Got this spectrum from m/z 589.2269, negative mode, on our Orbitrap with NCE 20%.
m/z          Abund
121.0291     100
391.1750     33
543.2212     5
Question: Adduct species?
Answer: [M+HCOO]-
Question: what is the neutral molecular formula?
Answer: C29H36O10
Question: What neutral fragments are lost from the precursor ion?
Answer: CH2O2 (formic acid from the adduct) to 543.2212
Question: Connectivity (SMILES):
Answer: CC(=O)OC12COC1CC(O)C1(C)C(=O)C(O)C3=C(C)C(O)CC(O)(C(OC(=O)c4ccccc4)C21)C3(C)C
Question: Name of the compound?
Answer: 10-Deacetylbaccatin III
